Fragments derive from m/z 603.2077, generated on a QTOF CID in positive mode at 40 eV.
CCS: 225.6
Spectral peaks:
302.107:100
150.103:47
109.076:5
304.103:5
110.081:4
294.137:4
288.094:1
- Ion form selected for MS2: [2M+H]+
- Precursor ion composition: C28H31N10O2S2+
- Anyone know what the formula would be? C14H15N5OS
- IHD? 10
- Substructures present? tertiary amine, thiophene, imidazole
- Write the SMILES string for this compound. Cn1cnc2c1CCN(Cc1nc(-c3cccs3)no1)C2
- Molecule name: 5-({1-methyl-1H,4H,5H,6H,7H-imidazo[4,5-c]pyridin-5-yl}methyl)-3-(thiophen-2-yl)-1,2,4-oxadiazole
